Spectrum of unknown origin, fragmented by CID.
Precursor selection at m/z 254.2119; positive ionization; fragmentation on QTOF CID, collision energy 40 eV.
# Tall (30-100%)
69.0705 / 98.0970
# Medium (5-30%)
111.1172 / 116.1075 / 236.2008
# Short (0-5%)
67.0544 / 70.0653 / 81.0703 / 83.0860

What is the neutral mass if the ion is [M+H]+? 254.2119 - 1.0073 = 253.2046 Da.
10 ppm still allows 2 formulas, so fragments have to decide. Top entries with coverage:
C15H27NO2 +1.8 ppm, 100%
C8H24FN7O +7.8 ppm, 9%
Top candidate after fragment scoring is C15H27NO2 at +1.8 ppm with RDBE 3.
Candidate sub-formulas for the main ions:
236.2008 C15H26NO+, loss of water (H2O)
116.1075 C6H14NO+, loss of C9H14O
111.1172 C8H15+, loss of C7H13NO2
98.0970 C6H12N+, loss of C9H16O2
69.0705 C5H9+, loss of C10H19NO2
The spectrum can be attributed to 4-methyl-1-[(1s,4r)-4-ethylcyclohexanecarbonyl]piperidin-3-ol, C15H27NO2, CCC1CCC(C(=O)N2CCC(C)C(O)C2)CC1.
